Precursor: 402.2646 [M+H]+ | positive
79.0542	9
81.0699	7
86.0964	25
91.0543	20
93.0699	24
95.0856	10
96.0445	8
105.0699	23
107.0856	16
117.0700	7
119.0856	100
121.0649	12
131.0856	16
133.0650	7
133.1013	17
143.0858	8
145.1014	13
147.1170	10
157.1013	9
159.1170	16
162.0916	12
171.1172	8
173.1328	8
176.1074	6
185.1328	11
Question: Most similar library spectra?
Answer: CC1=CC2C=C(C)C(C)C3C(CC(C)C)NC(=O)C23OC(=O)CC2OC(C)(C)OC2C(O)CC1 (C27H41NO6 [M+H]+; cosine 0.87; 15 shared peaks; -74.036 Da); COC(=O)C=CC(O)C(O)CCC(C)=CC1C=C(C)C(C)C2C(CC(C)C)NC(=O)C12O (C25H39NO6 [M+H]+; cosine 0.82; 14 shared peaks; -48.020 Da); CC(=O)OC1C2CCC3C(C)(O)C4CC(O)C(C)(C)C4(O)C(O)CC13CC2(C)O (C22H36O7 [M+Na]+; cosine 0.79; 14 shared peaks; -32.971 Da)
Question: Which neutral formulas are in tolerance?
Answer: C24H35NO4 (+1.8 ppm), C14H36FN7O3S (-2.8 ppm), C14H33F2N7O4 (+2.8 ppm), C18H36N5O3P (+4.4 ppm), C22H32FN5O (-4.4 ppm); 16 CHNOPSFCl formulas within 5 ppm
Question: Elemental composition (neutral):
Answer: C24H35NO4
Question: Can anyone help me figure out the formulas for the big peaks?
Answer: 147.1170 C11H15+, 107.0856 C8H11+, 96.0445 C5H6NO+, 86.0964 C5H12N+, 79.0542 C6H7+
Question: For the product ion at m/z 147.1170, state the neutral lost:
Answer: C13H21NO4
Question: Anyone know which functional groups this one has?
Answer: lactone; lactam; alcohol
Question: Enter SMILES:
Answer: CC1=CC2C=C(C)C(C)C3C(CC(C)C)NC(=O)C23OC(=O)C=CCC(O)CC1
Question: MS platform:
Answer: Orbitrap ID-X
Question: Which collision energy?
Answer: NCE 60
